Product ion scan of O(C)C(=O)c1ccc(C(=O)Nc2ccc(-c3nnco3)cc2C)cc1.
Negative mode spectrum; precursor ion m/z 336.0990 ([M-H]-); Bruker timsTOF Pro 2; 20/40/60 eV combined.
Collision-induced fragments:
mz,intensity
76.032,21
120.022,45
135.045,84
157.041,186
216.070,69
265.099,20
275.083,204
293.094,999
336.099,590
Collision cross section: 184.1
